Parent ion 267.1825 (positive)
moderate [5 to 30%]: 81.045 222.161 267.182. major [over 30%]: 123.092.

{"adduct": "[M+H]+", "neutral_mass": "266.1743", "candidate_formulas": "C11H27N2O3P (-2.7 ppm), C13H22N4O2 (+3.6 ppm), C12H26O6 (+8.6 ppm); 7 CHNOPSFCl formulas within 10 ppm", "formula": "C13H22N4O2", "neutral_losses": "CH3NO (formamide (or NH3 + CO)) to 222.161", "smiles": "CC1OCCN(Cc2ccn(C(C)C)n2)C1C(N)=O", "instrument": "Bruker timsTOF Pro 2", "collision_energy": "20 eV", "ccs": "161.3"}
